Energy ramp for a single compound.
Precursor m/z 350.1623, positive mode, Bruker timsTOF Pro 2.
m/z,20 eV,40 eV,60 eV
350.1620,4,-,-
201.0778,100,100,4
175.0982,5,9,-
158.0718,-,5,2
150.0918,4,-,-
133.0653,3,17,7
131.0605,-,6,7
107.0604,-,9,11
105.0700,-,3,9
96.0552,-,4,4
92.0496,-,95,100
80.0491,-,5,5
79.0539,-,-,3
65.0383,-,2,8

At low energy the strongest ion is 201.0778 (C10H9N4O+), but at high energy 92.0496 (C6H6N+) outgrows it.
Question: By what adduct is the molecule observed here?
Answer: [M+H]+
Question: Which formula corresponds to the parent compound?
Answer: C19H19N5O2
Question: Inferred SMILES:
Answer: O=C(Nc1ccnn1Cc1ccccn1)NC1c2ccccc2CC1O
